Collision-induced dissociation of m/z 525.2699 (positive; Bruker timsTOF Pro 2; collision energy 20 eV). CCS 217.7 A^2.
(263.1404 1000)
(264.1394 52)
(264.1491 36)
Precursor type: [2M+H]+
Determine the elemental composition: C14H18N2O3
